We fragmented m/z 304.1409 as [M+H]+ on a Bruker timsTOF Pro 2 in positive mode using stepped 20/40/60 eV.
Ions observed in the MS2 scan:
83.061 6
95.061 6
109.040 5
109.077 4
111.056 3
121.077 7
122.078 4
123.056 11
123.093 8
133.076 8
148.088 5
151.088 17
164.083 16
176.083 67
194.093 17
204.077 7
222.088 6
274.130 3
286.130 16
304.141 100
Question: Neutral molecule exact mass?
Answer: 303.1331
Question: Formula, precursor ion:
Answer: C14H18N5O3+
Question: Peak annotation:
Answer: 286.130 C14H16N5O2+, 194.093 C9H12N3O2+, 176.083 C9H10N3O+, 164.083 C8H10N3O+, 151.088 C8H11N2O+, 133.076 C8H9N2+, 123.093 C7H11N2+, 123.056 C6H7N2O+
Question: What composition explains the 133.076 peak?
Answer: C8H9N2+
Question: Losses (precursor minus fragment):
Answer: H2O (water) to 286.130
Question: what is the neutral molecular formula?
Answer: C14H17N5O3
Question: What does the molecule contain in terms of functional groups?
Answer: amide; methoxy; imidazole; pyrimidine
Question: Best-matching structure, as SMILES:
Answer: n1(C)ccnc1C1OCCC1NC(=O)c1cc(OC)ncn1
